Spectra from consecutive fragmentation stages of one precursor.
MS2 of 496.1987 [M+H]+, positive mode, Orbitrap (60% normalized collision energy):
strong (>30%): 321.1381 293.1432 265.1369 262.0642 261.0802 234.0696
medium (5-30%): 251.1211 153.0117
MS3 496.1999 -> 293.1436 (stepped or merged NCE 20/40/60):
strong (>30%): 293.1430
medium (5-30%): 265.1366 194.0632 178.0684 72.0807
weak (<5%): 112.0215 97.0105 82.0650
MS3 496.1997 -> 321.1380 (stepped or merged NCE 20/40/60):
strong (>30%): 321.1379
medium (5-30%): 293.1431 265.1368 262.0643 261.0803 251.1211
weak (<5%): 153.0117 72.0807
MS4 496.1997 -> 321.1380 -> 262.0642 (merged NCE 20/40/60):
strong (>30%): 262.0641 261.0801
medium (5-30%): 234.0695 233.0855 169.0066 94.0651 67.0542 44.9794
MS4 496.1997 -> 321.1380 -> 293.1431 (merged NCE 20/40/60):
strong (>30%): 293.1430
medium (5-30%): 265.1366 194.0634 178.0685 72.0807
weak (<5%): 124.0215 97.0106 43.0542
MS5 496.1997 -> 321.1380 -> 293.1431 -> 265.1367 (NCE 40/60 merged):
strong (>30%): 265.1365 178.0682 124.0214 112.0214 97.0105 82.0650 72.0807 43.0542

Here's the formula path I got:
C23H29F3N5O2S+ -(C9H8F3NO)-> C14H21N4OS+
C23H29F3N5O2S+ -(C8H8F3N)-> C15H21N4O2S+ -(C3H9N)-> C12H12N3O2S+
C23H29F3N5O2S+ -(C8H8F3N)-> C15H21N4O2S+ -(CO)-> C14H21N4OS+ -(N2)-> C14H21N2OS+
{"formula": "C23H28F3N5O2S", "smiles": "CCCNC(=O)C1CCCN(c2ccc(SCC(=O)NCc3ccc(C(F)(F)F)cc3)nn2)C1"}
